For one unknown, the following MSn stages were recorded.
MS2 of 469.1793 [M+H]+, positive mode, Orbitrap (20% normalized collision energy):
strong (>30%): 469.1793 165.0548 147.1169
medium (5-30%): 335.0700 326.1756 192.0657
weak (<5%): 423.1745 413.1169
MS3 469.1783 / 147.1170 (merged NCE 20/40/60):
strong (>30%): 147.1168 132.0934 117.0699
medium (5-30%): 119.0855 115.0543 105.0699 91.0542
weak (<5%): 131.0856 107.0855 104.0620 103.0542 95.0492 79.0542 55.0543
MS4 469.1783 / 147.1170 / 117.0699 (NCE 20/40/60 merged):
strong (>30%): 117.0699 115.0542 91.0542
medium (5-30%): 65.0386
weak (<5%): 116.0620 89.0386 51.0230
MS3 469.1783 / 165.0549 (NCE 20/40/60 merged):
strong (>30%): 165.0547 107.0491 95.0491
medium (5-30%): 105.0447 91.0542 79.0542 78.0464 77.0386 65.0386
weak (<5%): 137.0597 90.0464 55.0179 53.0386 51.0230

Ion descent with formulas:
C25H29N2O5S+, minus C14H14N2O5S gives C11H15+, minus C2H6 gives C9H9+
C25H29N2O5S+, minus C16H20N2O2S gives C9H9O3+
1. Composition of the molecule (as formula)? C25H28N2O5S
2. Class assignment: Benzenoids > Benzene and substituted derivatives > Phenoxyacetic acid derivatives
3. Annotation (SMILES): CC(C)(C)c1ccc(CN(Cc2cccc(OCC(=O)O)c2)S(=O)(=O)c2cccnc2)cc1
4. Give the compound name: Evatanepag
